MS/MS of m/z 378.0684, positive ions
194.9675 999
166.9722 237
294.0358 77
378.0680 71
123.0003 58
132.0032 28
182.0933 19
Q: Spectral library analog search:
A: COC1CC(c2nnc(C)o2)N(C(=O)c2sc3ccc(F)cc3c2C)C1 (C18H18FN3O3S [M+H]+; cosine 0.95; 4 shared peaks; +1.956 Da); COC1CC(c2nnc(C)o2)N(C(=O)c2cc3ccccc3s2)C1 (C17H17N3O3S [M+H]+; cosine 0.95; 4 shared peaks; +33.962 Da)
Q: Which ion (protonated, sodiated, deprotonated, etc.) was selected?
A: [M+H]+
Q: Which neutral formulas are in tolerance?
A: C17H16ClN3O3S (+2.7 ppm), C13H20N3O4PS2 (-5.7 ppm), C12H14ClF2N7OS (-6.9 ppm); 155 CHNOPSFCl formulas within 10 ppm
Q: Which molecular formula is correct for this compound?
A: C17H16ClN3O3S
Q: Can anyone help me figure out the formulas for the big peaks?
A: 294.0358 C14H13ClNO2S+, 194.9675 C9H4ClOS+, 166.9722 C8H4ClS+
Q: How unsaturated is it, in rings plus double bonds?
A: 11
Q: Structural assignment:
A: COC1CC(c2nnc(C)o2)N(C(=O)c2sc3ccccc3c2Cl)C1
Q: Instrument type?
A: Bruker timsTOF Pro 2
Q: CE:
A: stepped 20/40/60 eV
Q: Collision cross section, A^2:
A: 184.3
